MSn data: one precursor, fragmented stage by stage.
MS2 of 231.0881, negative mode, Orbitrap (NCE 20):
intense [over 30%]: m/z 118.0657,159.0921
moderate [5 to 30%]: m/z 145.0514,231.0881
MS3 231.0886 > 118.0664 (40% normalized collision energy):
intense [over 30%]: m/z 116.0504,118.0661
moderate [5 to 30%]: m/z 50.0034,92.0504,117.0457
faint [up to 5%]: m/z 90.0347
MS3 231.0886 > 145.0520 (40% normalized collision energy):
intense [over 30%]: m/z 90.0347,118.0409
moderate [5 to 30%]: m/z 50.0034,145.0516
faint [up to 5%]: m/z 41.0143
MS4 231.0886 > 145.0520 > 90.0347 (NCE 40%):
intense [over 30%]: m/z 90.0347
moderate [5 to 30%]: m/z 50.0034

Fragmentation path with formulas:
C11H11N4O2- -(C4H6O2)-> C7H5N4- -(CHN3)-> C6H4N-
Selected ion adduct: [M-H]-
Which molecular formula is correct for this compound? C11H12N4O2
2D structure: c1c(-c2ccccn2)nnn1C(C)(C)C(=O)O
